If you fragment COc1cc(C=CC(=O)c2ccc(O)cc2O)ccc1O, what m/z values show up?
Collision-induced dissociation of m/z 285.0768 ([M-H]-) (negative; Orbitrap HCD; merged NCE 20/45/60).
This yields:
**big peaks [30-100%]** 134.0366; 285.0758
**mid-size peaks [5-30%]** 91.0183; 92.0262; 135.0080; 148.0158; 149.0600; 153.0185; 270.0524
**small peaks [0-5%]** 108.0210; 120.0210; 269.0446
